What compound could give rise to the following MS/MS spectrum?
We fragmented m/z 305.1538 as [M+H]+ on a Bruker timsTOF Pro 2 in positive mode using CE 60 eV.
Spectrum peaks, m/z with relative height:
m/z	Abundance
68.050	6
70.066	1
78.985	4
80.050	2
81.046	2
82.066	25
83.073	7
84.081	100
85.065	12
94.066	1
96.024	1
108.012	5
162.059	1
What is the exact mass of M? 304.1457
What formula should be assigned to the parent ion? C13H25N2O4S+
Which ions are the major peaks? 85.065 C5H9O+; 84.081 C5H10N+; 82.066 C5H8N+
Composition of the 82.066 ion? C5H8N+
What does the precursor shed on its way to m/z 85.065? C8H16N2O3S
Diagnostic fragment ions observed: 84.081 = tetrahydropyridinium (piperidine type)
Formula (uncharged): C13H24N2O4S
What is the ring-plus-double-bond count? 3
Does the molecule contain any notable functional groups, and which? amide, methoxy, sulfonamide, piperidine
Candidate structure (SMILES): COC1CC(N(C)C(=O)C2CCN(S(C)(=O)=O)CC2)C1
